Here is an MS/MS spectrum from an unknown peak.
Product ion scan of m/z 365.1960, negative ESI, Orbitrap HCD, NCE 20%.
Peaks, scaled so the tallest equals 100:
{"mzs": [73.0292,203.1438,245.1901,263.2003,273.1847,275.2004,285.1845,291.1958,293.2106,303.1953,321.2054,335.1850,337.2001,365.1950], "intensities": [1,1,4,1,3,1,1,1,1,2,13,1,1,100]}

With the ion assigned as [M-H]-, the free molecule has mass 365.1960 + 1.0073 = 366.2033.
Candidates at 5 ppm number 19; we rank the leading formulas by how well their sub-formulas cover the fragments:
C20H30O6 -2.6 ppm, 95%
C15H31ClN4O4 -0.3 ppm, 88%
C18H32F2O3S -2.0 ppm, 68%
Best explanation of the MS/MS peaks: C20H30O6 (-2.6 ppm, RDBE 6).
Can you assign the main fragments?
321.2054 C19H29O4-, loss of carbon dioxide (CO2)
245.1901 C17H25O-, loss of C3H4O5
What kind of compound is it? Organoheterocyclic compounds > Dihydrofurans > Furanones
So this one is challenge-230, C20H30O6, with SMILES CC1CCC2(C)C(CC(O)C(O)C23CO3)C1(C)CCC1=CC(O)OC1=O.
